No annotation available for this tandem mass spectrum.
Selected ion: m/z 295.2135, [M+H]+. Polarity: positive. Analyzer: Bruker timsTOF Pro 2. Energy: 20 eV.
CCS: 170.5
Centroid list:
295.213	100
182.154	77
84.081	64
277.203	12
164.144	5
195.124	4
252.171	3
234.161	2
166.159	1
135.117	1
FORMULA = C15H26N4O2
SMILES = CN(C)c1noc(CN2CCCC2C2CCCCC2O)n1
